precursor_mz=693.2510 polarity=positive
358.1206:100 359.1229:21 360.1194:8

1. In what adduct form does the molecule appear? [2M+Na]+
2. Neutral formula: C16H21N3O3S
3. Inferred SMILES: CC(C)n1cnc(S(=O)(=O)N2CCc3ccccc3C2CO)c1
4. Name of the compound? (2-{[1-(propan-2-yl)-1H-imidazol-4-yl]sulfonyl}-1,2,3,4-tetrahydroisoquinolin-1-yl)methanol
5. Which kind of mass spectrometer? Bruker timsTOF Pro 2
6. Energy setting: 40 eV
7. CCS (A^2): 260.3
